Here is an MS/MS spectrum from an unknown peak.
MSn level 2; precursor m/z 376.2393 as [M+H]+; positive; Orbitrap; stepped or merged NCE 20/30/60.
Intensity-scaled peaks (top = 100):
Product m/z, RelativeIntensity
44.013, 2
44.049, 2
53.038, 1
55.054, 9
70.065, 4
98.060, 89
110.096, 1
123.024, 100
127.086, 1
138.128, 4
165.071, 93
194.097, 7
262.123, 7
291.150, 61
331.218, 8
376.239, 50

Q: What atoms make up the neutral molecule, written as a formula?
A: C21H30FN3O2
Q: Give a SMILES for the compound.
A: NC(=O)C1(N2CCCCC2)CCN(CCCC(=O)c2ccc(F)cc2)CC1
Q: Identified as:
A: Pipamperone
